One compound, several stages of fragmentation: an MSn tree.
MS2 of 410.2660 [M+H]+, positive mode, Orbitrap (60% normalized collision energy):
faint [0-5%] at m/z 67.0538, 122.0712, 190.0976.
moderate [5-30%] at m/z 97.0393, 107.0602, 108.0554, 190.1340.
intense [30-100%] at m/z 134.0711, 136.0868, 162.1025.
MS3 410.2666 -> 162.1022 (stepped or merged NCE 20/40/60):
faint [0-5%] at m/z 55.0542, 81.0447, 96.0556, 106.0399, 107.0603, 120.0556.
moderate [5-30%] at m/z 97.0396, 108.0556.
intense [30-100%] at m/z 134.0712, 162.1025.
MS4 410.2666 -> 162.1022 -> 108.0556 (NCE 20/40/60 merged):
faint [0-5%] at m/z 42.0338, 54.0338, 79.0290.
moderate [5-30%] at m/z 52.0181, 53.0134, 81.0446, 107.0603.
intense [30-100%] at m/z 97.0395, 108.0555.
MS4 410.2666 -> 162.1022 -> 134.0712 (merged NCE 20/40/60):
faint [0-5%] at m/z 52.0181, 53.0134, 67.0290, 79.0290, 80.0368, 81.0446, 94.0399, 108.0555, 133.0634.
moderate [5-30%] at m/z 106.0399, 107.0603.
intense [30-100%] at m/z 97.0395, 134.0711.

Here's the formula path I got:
C22H32N7O+ -(C13H20N4O)-> C9H12N3+ -(C4H6)-> C5H6N3+
C22H32N7O+ -(C13H20N4O)-> C9H12N3+ -(C2H4)-> C7H8N3+
FORMULA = C22H31N7O
SMILES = Cc1cc(N2CCC(N(C)C(=O)C3CCCN(c4ncccn4)C3)CC2)nc(C)n1
